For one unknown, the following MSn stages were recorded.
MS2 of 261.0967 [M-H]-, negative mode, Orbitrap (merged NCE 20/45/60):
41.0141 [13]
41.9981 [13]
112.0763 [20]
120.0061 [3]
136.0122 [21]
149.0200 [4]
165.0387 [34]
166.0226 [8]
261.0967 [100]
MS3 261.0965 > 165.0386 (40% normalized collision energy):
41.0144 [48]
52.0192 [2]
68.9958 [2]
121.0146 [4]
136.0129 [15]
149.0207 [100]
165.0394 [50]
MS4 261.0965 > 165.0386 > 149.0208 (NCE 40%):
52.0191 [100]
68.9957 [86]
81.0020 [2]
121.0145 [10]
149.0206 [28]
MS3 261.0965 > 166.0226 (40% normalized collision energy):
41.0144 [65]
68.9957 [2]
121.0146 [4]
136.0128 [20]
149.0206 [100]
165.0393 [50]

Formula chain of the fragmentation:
C10H12F3N4O- -(C6H8O)-> C4H4F3N4- -(H2N)-> C4H2F3N3-
{"formula": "C10H13F3N4O", "smiles": "O=C(NCc1nc(C(F)(F)F)n[nH]1)C1CCCC1"}
